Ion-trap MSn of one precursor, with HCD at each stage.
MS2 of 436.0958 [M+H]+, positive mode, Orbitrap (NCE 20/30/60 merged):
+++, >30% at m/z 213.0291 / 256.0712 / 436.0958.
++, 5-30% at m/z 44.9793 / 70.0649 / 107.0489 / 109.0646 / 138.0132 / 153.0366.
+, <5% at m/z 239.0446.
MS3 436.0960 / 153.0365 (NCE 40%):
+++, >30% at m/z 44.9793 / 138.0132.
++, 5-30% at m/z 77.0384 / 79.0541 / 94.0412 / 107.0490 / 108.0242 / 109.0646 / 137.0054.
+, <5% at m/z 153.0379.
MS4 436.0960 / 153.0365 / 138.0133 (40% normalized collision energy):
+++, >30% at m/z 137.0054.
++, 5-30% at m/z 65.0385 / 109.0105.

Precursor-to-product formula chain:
C20H20F2N3O2S2+, minus C12H11F2N3OS gives C8H9OS+, minus CH3 gives C7H6OS+
{"formula": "C20H19F2N3O2S2", "smiles": "COc1ccc(SCC(=O)N2CCN(c3nc4c(F)cc(F)cc4s3)CC2)cc1"}
